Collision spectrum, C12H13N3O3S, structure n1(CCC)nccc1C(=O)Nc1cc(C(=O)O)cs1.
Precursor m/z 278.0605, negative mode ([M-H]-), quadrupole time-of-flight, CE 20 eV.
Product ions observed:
80.981	5
152.082	3
169.044	3
176.083	8
200.084	3
234.071	100
278.061	4
Collision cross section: 162.3
